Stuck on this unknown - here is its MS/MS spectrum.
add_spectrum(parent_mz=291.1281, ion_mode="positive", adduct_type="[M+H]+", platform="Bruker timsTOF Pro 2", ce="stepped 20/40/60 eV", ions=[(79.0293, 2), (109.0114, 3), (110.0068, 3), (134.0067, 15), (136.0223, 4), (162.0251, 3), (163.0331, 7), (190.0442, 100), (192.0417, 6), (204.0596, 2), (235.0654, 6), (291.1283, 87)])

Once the [M+H]+ adduct is accounted for, M = 291.1281 - 1.0073 = 290.1208 Da.
A 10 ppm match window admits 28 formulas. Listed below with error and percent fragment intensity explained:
C8H17F3N4O4 +2.2 ppm, 82%
C14H18N4OS +2.4 ppm, 96%
C13H20ClFN2O2 +3.8 ppm, 80%
C11H16F2N4O3 +6.1 ppm, 80%
Fragment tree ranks C14H18N4OS first (+2.4 ppm, RDBE 8).
Fragment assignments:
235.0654 C10H11N4OS+, loss of butene (C4H8)
190.0442 C9H8N3S+, loss of C5H11NO
163.0331 C8H7N2S+, loss of C6H12N2O
Fragment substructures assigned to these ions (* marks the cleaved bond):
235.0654 *N(CC(N)=O)c1cc(-c2cccs2)ncn1
163.0331 *c1cc(-c2cccs2)ncn1
The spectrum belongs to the C14H18N4OS compound CC(C)CN(CC(N)=O)c1cc(-c2cccs2)ncn1.
